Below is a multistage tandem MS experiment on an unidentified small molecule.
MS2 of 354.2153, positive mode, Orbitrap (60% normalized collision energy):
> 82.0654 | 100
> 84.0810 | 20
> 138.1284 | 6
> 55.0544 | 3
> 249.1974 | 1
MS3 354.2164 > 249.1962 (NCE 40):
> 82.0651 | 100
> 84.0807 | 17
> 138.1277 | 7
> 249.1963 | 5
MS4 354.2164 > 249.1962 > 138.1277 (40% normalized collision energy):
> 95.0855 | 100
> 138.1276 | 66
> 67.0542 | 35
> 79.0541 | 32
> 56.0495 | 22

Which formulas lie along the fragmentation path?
C19H29N3NaO2+ -(C4H4NNaO)-> C15H25N2O+ -(C6H9NO)-> C9H16N+
adduct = [M+Na]+
formula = C19H29N3O2
smiles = c1(C)cc(C2CCCN2CC(=O)N2CCCC3CCCCC32)no1
